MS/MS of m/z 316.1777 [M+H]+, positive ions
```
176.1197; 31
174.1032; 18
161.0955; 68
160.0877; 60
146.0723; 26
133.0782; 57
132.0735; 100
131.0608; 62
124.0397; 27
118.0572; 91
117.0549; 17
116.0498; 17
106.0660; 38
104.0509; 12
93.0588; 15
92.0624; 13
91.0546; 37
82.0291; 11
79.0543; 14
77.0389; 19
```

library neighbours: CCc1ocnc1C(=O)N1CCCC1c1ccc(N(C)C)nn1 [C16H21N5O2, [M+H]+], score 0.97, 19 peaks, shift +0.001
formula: C16H21N5O2
precursor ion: C16H22N5O2+
fragments: 176.1197 C10H14N3+, 174.1032 C10H12N3+, 160.0877 C9H10N3+, 146.0723 C8H8N3+, 133.0782 C8H9N2+, 131.0608 C8H7N2+, 124.0397 C6H6NO2+, 116.0498 C8H6N+
name: 6-[1-(2,5-dimethyl-1,3-oxazole-4-carbonyl)pyrrolidin-2-yl]-N,N-dimethylpyridazin-3-amine
smiles: Cc1nc(C(=O)N2CCCC2c2ccc(N(C)C)nn2)c(C)o1
instrument: Bruker timsTOF Pro 2
collision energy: 60 eV
ccs: 177.5
